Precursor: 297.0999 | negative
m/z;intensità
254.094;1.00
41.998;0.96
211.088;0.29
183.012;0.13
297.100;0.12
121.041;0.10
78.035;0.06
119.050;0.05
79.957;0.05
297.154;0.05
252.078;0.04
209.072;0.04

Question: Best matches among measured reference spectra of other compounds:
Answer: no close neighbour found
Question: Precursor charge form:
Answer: [M-H]-
Question: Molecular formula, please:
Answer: C15H14N4O3
Question: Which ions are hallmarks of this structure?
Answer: 41.998 = cyanate
Question: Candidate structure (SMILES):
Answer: NC(=O)c1cccc(C(=O)NC(C(N)=O)c2ccccc2)n1
Question: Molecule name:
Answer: N2-[carbamoyl(phenyl)methyl]pyridine-2,6-dicarboxamide
Question: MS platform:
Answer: Orbitrap ID-X, MSn scans merged into one pseudo-MS2
Question: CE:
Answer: NCE 15/20/40/45/60 merged
